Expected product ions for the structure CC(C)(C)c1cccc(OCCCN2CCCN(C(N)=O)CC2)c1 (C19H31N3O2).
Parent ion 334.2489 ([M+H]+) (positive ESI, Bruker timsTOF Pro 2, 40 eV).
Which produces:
DOMINANT [above 30% of base peak]: 291.244 | INTERMEDIATE [5-30%]: 113.108, 141.139 | MINOR [below 5%]: 72.081, 84.081, 87.092, 125.072, 234.186, 263.212, 289.229
